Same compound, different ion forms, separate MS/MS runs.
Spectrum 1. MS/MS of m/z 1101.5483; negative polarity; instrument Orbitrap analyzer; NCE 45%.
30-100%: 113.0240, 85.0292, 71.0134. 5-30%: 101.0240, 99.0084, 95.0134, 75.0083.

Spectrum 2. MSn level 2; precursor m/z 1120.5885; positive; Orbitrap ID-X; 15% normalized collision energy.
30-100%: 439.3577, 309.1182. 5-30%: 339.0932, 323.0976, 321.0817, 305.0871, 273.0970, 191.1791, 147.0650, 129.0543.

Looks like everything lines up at 1102.5556 from 1101.5483 as [M-H]-; 1102.5547 from 1120.5885 as [M+NH4]+ neutral.
{"formula": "C54H86O23", "fragments": "from the [M+NH4]+ precursor, 147.0650 C6H11O4+; 129.0543 C6H9O3+", "class": "Terpene glycosides", "np_class": "Terpenoids / Triterpenoids / Oleanane triterpenoids", "smiles": "CC1OC(OC2C(C(=O)O)OC(OC3CCC4(C)C(CCC5(C)C4CC=C4C6CC(C)(C)CCC6(C(=O)OC6OC(CO)C(O)C(O)C6O)CCC45C)C3(C)C)C(OC3OC(CO)C(O)C(O)C3O)C2O)C(O)C(O)C1O", "reported_from": "Schefflera arboricola"}
